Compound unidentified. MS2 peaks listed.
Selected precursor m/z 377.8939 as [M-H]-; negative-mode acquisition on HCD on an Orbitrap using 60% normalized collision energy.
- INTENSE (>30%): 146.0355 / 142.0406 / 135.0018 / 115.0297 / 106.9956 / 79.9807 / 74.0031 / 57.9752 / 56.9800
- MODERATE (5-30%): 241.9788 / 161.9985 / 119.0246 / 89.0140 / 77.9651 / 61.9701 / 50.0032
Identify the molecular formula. C8H8Cl3N3O4S2. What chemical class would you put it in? Benzenesulfonamides. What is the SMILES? ClC(=C(Cl)Cl)c1cc(N)c(S(N)(=O)=O)cc1S(N)(=O)=O. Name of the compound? Clorsulon.
